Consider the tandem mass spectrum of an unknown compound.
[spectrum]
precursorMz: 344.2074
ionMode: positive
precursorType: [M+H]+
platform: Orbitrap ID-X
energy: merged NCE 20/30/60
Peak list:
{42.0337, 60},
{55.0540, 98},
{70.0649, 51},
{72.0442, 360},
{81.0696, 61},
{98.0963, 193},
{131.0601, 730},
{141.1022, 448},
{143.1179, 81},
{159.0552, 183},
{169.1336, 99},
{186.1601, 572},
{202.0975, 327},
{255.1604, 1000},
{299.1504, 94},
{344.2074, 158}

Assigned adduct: [M+H]+. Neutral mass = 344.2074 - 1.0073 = 343.2001 Da.
At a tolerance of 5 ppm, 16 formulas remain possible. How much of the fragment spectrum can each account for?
C10H29N7O4S -0.1 ppm, 55%
C13H25F4N5O +1.7 ppm, 69%
C18H25N5O2 -2.0 ppm, 100%
C9H27FN9O2P -2.4 ppm, 83%
Preferred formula C18H25N5O2 -- -2.0 ppm, RDBE 9, strongest fragment support.
Peak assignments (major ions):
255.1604 C15H19N4+, loss of C3H7NO2
186.1601 C9H20N3O+, loss of C9H6N2O
141.1022 C7H13N2O+, loss of C11H13N3O
131.0601 C8H7N2+, loss of C10H19N3O2
72.0442 C3H6NO+, loss of C15H20N4O
Substructures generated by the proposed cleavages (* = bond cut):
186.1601 *N1CCN(C(=O)N(C)C)CC1(C)C
131.0601 *Cc1[nH]nc2ccccc12
72.0442 *C(=O)N(C)C
Match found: C18H25N5O2 / CN(C)C(=O)N1CCN(C(=O)Cc2[nH]nc3ccccc23)C(C)(C)C1
